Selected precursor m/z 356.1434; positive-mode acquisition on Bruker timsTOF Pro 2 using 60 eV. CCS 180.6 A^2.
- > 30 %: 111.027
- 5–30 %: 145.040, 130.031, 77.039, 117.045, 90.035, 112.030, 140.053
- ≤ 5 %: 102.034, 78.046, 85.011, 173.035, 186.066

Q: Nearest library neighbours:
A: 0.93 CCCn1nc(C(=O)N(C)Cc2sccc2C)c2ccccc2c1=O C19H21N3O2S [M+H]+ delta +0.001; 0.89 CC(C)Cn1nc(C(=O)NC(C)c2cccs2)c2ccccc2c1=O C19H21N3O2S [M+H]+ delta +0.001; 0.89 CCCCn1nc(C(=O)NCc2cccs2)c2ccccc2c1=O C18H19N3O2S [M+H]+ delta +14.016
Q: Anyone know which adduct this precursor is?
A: [M+H]+
Q: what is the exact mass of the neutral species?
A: 355.1354
Q: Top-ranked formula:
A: C19H21N3O2S
Q: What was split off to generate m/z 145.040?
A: C11H17NOS
Q: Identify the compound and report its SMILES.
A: CC(c1cccs1)N(C)C(=O)c1nn(C(C)C)c(=O)c2ccccc12
